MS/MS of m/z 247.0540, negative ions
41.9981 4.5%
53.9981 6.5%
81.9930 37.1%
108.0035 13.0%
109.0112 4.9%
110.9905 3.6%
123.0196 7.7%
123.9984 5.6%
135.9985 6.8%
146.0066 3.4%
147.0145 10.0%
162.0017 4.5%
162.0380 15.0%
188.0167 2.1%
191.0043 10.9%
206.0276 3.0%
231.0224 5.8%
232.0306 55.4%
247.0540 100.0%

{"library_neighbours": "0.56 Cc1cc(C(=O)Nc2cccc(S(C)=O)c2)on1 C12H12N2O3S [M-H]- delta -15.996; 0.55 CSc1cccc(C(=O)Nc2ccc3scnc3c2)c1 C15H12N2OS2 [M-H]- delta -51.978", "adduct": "[M-H]-", "neutral_mass": "248.0619", "formula": "C12H12N2O2S", "groups": "ketone, thioether, benzene ring, imidazole", "name": "Enoximone", "smiles": "CSc1ccc(C(=O)c2[nH]c(=O)[nH]c2C)cc1", "instrument": "Orbitrap ID-X", "collision_energy": "merged NCE 20/30/60"}
